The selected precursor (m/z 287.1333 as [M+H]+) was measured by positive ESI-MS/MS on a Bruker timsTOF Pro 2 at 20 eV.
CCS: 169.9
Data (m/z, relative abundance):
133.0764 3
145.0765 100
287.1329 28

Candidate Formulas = C15H18N4S (+2.8 ppm), C12H16F2N4O2 (+6.6 ppm), C10H24FN2O2PS (-7.0 ppm); 27 CHNOPSFCl formulas within 10 ppm
Formula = C15H18N4S
Smiles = CCCc1cnc(NCc2c(C)nc3ccccn23)s1
Name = N-({2-methylimidazo[1,2-a]pyridin-3-yl}methyl)-5-propyl-1,3-thiazol-2-amine
